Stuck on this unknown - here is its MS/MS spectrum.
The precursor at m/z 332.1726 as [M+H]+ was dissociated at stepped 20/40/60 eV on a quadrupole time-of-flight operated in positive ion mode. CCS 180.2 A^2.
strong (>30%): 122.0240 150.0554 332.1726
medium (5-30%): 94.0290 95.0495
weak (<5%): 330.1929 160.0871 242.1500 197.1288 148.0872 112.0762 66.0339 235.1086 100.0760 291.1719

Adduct [M+H]+ -> M = 332.1726 - 1.0073 = 331.1653 Da
Against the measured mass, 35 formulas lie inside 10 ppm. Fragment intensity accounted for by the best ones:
C13H22FN5O4 -0.8 ppm, 97%
C14H26N3O4P -2.3 ppm, 97%
C16H21N5O3 +2.7 ppm, 98%
C10H22N9O2P +5.8 ppm, 98%
Candidate C16H21N5O3 preferred (+2.7 ppm, RDBE 9); candidates such as C10H22N9O2P achieve the same coverage only with more heteroatom kinds.
The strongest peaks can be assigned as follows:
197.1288 C10H17N2O2+, loss of C6H5N3O
150.0554 C8H8NO2+, loss of C8H14N4O
148.0872 C8H10N3+, loss of C8H12N2O3
122.0240 C6H4NO2+, loss of C10H18N4O
94.0290 C5H4NO+, loss of C11H18N4O2
Final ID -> c1nnc(C2CN(C(=O)c3ccc(OCC)nc3)CCO2)n1CC | C16H21N5O3
